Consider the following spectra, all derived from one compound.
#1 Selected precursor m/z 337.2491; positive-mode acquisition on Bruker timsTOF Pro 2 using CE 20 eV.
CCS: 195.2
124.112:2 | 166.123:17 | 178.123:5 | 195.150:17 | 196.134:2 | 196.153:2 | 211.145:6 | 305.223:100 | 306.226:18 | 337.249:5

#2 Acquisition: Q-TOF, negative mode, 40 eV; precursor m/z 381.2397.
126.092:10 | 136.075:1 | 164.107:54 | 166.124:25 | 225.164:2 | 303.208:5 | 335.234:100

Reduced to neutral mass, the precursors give 336.2418 from 337.2491 as [M+H]+; 336.2415 from 381.2397 as [M+HCOO]-.
1. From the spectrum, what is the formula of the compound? C19H32N2O3
2. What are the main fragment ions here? from the [M+H]+ precursor, 305.223 C18H29N2O2+, 211.145 C11H19N2O2+, 195.150 C11H19N2O+, 178.123 C11H16NO+, 166.123 C10H16NO+
3. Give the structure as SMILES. COC1(CNC(=O)C2CN(C(=O)C3CCCCC3)C2)CCCCC1
